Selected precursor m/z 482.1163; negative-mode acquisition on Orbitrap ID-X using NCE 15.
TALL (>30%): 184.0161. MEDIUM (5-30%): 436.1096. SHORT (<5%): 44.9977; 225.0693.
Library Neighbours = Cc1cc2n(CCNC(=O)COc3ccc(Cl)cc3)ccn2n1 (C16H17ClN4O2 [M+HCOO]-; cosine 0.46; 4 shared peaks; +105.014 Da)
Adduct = [M+HCOO]-
Formula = C20H24ClN3O4S
Smiles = C(CS(=O)(=O)N1CCN(c2ccccc2)CC1)NC(=O)COc1ccc(Cl)cc1
